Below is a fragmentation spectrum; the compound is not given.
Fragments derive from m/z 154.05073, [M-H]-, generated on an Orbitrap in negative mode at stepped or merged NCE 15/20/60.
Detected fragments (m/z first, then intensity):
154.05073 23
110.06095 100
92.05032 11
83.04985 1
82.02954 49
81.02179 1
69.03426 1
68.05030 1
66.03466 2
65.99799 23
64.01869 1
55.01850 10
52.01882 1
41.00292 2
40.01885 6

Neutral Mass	155.0582
Fragments	110.06095 C6H8NO-, 82.02954 C4H4NO-, 65.99799 C3NO-
Neutral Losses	CO2 (carbon dioxide) to 110.06095; C4H8O2 (C4H8O2) to 65.99799
Formula	C7H9NO3
Rdbe	4
Groups	carboxylic acid
Smiles	CCc1noc(C)c1C(=O)O
